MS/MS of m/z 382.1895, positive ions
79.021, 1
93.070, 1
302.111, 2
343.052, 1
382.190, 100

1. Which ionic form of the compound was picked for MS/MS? [M+Na]+
2. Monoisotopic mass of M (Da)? 359.2009
3. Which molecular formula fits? C20H26FN3O2
4. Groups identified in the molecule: amide; benzene ring; pyrazole; aryl fluoride
5. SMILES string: CCCOc1cn(-c2ccc(F)cc2)nc1C(=O)NC1CCCCC1C
6. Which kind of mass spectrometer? Orbitrap ID-X
7. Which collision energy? NCE 20
